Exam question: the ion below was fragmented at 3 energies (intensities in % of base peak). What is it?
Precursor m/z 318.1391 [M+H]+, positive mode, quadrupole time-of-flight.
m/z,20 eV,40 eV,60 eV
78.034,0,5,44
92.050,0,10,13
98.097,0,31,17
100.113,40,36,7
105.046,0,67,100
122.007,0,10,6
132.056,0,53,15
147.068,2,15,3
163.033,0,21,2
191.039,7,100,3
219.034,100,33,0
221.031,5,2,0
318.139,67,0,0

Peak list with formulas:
219.034 C9H7N4OS+, 191.039 C8H7N4S+, 147.068 C7H7N4+, 100.113 C6H14N+, 98.097 C6H12N+, 92.050 C6H6N+, 78.034 C5H4N+
Formula:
C15H19N5OS
What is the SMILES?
CC1CCCCN1C(=O)CSc1n[nH]c(-c2ccccn2)n1
